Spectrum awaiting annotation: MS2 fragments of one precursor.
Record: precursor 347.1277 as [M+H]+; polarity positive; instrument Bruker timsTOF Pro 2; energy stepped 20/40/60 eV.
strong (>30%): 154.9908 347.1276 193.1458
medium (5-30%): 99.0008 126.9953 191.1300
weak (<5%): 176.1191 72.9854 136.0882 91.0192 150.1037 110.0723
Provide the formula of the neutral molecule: C17H19ClN4O2
Report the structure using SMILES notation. O=C(c1ccc(O)c(Cl)c1)N1CCC(c2n[nH]c(C3CC3)n2)CC1
